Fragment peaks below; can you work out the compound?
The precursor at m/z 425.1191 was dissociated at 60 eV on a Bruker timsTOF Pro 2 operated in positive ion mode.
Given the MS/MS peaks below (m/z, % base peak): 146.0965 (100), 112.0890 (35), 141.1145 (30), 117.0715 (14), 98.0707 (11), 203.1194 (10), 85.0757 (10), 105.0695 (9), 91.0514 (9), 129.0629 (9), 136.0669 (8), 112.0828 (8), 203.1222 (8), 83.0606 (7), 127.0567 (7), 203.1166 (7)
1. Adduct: [M+Na]+
2. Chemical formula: C20H17F3N4O2
3. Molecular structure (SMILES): NC(=O)C1(c2ccccc2)CCN(Cc2nc(-c3cc(F)c(F)c(F)c3)no2)C1
